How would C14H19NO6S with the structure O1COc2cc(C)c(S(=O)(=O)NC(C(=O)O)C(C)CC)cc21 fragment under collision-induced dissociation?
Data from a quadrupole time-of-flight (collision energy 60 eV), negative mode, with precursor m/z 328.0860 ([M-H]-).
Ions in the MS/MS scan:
214.018, 7 (C8H8NO4S-) | 186.023, 8 (C7H8NO3S-) | 156.012, 3 (C6H6NO2S-) | 135.045, 30 (C8H7O2-) | 121.054, 2 | 107.050, 9 (C7H7O-) | 105.035, 100 (C7H5O-) | 79.981, 9 (H2NO2S-) | 79.018, 2 (C5H3O-) | 78.973, 5 (HNO2S-) | 77.966, 4 (NO2S-) | 77.039, 7 (C6H5-) | 63.962, 2 (O2S-).
Collision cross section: 235.3
